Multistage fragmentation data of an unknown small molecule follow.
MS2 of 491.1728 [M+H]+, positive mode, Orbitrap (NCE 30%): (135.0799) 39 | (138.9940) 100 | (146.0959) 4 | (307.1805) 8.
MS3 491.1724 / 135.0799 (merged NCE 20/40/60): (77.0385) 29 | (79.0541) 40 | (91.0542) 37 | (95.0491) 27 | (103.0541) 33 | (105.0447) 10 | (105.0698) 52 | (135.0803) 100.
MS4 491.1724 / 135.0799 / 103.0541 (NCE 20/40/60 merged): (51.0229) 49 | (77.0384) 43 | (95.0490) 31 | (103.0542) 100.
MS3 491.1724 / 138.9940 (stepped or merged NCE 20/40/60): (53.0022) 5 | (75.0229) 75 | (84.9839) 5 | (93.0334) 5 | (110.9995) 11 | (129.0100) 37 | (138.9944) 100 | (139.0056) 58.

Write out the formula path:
C28H28ClN2O4+, minus C19H17ClN2O3 gives C9H11O+, minus CH4O gives C8H7+
C28H28ClN2O4+, minus C21H24N2O3 gives C7H4ClO+
So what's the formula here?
C28H27ClN2O4
Which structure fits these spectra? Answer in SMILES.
CCc1ccc(N2C(=O)CC(N(CCc3ccc(OC)cc3)C(=O)c3ccc(Cl)cc3)C2=O)cc1
Name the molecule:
4-chloro-N-[1-(4-ethylphenyl)-2,5-dioxopyrrolidin-3-yl]-N-[2-(4-methoxyphenyl)ethyl]benzamide
